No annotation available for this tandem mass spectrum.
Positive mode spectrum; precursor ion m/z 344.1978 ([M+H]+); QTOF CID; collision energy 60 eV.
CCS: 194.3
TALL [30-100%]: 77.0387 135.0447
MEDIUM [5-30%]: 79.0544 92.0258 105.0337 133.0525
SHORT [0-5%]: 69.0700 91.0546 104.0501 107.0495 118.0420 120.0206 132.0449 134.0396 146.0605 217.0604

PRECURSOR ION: C19H26N3O3+
DIAGNOSTIC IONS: 77.0387 = phenyl
FORMULA: C19H25N3O3
GROUPS: amide; methoxy; benzene ring
SMILES: COc1ccccc1-c1nnc(CC(=O)NC2CC(C)CC(C)C2)o1
